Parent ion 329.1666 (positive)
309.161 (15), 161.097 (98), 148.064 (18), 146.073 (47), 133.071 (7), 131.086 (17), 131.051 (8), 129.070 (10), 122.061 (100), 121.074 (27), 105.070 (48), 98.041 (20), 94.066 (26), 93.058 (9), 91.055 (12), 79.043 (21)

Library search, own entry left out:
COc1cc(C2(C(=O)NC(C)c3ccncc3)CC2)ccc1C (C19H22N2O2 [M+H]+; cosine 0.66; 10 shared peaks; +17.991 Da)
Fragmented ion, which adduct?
[M+H]+
Candidate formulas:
C13H27Cl2FN4 (-1.1 ppm), C19H21FN2O2 (+1.9 ppm), C16H25ClF4 (+3.8 ppm), C13H23F3N2O4 (-5.1 ppm); 43 CHNOPSFCl formulas within 10 ppm
Elemental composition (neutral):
C19H21FN2O2
Elemental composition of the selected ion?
C19H22FN2O2+
Structure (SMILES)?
COc1cc(C2(C(=O)NC(C)c3ccncc3F)CC2)ccc1C
What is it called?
N-[1-(3-fluoropyridin-4-yl)ethyl]-1-(3-methoxy-4-methylphenyl)cyclopropane-1-carboxamide
MS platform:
Bruker timsTOF Pro 2
CE:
40 eV
Collision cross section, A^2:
187.1
